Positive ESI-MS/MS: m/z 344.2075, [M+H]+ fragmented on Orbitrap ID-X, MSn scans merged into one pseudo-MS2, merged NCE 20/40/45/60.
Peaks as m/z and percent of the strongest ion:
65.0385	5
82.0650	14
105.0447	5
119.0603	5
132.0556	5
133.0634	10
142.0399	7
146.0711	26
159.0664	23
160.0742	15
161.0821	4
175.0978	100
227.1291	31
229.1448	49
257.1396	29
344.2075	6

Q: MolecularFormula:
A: C18H25N5O2
Q: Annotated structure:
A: CCc1c[nH]c2ncnc(N3CCC(C(=O)N4CCOCC4)CC3)c12
